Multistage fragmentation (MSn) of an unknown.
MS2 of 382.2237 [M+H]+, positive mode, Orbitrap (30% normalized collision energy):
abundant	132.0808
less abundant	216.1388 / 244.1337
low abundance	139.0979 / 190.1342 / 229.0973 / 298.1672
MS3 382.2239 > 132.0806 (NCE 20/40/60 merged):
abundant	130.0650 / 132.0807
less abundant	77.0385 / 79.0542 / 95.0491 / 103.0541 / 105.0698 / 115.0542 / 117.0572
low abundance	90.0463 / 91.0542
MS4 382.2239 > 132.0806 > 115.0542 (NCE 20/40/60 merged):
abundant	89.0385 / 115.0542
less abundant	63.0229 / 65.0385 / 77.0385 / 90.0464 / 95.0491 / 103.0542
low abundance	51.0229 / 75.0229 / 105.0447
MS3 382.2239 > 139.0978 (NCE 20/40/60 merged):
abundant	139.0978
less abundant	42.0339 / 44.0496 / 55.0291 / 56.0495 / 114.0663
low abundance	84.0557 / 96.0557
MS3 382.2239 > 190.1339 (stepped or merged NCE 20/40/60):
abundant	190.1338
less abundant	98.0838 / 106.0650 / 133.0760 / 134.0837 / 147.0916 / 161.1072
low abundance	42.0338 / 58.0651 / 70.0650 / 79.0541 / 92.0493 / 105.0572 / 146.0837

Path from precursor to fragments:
C21H28N5O2+ -(C12H18N4O2)-> C9H10N+ -(H3N)-> C9H7+
C21H28N5O2+ -(C15H17NO2)-> C6H11N4+
What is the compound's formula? C21H27N5O2. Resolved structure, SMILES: Cc1nnc2n1CCN(C(=O)C1Cc3ccccc3CN1C(=O)CC(C)C)C2.
